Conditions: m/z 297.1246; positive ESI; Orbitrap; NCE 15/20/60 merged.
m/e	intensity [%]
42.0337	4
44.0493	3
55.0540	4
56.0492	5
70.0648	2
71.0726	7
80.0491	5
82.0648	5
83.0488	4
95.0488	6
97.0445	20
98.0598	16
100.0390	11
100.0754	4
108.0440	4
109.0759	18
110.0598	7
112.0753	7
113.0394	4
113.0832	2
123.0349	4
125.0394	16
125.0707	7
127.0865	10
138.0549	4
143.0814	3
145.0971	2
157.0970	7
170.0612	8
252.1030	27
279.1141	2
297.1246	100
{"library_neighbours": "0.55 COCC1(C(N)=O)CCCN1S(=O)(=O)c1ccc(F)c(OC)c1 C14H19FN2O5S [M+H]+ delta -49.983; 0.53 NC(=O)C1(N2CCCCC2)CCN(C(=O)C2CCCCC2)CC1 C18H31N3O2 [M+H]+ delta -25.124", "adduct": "[M+H]+", "candidate_formulas": "C14H17FN2O4 (+0.3 ppm), C14H23ClF2S (-1.3 ppm), C17H16N2O3 (+4.2 ppm); 17 CHNOPSFCl formulas within 5 ppm", "formula": "C14H17FN2O4", "neutral_losses": "CH3NO (formamide (or NH3 + CO)) to 252.1030", "smiles": "Fc1ccccc1OCC(=O)N1CCC(O)(C(N)=O)CC1"}
